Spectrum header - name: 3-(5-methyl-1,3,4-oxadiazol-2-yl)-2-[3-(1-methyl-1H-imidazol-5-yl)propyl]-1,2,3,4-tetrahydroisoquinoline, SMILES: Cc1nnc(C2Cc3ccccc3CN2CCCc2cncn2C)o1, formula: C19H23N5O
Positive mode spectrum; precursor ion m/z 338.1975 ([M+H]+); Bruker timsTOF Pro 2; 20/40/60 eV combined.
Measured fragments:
- > 30 %: 254.167 [C16H20N3+]
- 5–30 %: 95.061 [C5H7N2+], 96.071 [C5H8N2+], 123.093 [C7H11N2+], 146.097 [C10H12N+], 338.198 [C19H24N5O+]
- ≤ 5 %: 98.097, 109.077 [C6H9N2+], 125.108 [C7H13N2+], 130.066 [C9H8N+]
